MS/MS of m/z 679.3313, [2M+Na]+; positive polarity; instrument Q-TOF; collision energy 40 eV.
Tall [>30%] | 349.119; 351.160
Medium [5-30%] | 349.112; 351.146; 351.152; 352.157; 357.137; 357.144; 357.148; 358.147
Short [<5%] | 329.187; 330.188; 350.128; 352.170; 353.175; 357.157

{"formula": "C18H21FN4O"}
